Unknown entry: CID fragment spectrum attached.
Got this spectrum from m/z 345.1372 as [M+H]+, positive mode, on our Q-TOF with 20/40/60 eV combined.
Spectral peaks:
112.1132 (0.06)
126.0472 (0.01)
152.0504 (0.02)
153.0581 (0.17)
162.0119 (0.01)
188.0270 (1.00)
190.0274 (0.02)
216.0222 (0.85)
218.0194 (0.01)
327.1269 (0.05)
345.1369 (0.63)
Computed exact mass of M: 344.1292. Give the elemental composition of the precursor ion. C19H22ClN2O2+. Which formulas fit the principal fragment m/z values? 216.0222 C12H7ClNO+, 188.0270 C11H7ClN+, 153.0581 C11H7N+. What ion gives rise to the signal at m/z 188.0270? C11H7ClN+. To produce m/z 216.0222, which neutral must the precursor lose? C7H15NO. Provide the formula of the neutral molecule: C19H21ClN2O2. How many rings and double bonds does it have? 10. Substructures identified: amide; alcohol; benzene ring; pyridine; piperidine; aryl chloride. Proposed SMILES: O=C(c1cc(-c2ccccn2)ccc1Cl)N1CCCCC1CCO.
